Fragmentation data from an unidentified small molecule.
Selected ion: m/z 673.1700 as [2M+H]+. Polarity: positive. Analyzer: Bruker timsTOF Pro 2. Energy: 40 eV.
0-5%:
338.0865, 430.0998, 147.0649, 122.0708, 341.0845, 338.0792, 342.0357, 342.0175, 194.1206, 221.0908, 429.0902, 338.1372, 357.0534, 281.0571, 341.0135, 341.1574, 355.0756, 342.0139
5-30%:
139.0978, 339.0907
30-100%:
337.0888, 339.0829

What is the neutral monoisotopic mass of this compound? 336.0812. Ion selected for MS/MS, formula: C30H35Cl2N8O2S2+. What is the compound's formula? C15H17ClN4OS. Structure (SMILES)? C1CCc2nnc(CNC(=O)C(C)Sc3ccc(Cl)cc3)n21.
